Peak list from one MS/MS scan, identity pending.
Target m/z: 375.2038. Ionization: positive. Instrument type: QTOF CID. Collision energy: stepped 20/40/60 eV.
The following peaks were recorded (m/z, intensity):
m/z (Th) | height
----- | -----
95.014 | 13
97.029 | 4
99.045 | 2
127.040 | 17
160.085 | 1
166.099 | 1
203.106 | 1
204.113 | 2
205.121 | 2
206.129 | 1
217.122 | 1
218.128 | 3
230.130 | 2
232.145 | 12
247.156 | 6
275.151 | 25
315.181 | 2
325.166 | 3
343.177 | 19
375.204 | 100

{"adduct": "[M+H]+", "formula": "C19H26N4O4", "groups": "ester; amide; methoxy; aniline nitrogen; piperidine; morpholine; pyrimidine", "smiles": "COC(=O)C1(C(=O)N2CCC(c3nccc(N4CCOCC4)n3)CC2)CC1"}
